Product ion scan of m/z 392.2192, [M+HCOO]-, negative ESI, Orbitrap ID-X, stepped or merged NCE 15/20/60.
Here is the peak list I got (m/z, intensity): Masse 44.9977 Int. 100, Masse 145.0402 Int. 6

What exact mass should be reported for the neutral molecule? 347.2209. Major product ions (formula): 145.0402 C8H5N2O-. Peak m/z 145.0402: C8H5N2O-. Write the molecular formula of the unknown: C19H29N3O3. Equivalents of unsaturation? 7. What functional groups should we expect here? urea, pyridine. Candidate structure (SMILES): Cc1ccc(CNC(=O)NC2CCC3(CCOCC3)CC2)c(=O)n1C.
